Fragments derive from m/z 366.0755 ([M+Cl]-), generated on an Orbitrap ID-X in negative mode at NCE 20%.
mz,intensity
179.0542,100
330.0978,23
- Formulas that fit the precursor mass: C13H14ClN9 (+0.1 ppm), C13H13F4N5O (+1.4 ppm), C9H15FN9O2P (-2.8 ppm), C13H21F4NS2 (+2.9 ppm); 29 CHNOPSFCl formulas within 5 ppm
- Based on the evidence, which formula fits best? C13H13F4N5O
- Note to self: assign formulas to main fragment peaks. 330.0978 C13H12F4N5O-, 179.0542 C5H6F3N4-
- Neutral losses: ClH (hydrogen chloride) to 330.0978
- Structure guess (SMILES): Cc1cccc(NC(=O)NC(C)c2nc(C(F)(F)F)n[nH]2)c1F
